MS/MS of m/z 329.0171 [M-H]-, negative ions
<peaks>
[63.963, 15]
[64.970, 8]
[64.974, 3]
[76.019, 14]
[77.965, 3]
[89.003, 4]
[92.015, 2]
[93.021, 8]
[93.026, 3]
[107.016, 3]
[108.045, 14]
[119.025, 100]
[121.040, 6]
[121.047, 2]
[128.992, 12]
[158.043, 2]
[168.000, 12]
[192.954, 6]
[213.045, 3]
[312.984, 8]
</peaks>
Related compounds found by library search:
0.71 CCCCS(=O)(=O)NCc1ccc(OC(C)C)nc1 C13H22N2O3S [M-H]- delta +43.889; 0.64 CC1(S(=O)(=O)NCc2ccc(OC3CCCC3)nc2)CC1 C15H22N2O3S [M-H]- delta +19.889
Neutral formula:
C13H12ClFN2O3S
Major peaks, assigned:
128.992 C6H3ClF-; 119.025 C6H3N2O-; 108.045 C6H6NO-; 76.019 C5H2N-; 63.963 O2S-
Compound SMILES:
COc1ccc(CNS(=O)(=O)c2ccc(F)cc2Cl)cn1
Instrument:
Bruker timsTOF Pro 2
Which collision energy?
60 eV
CCS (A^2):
169.6
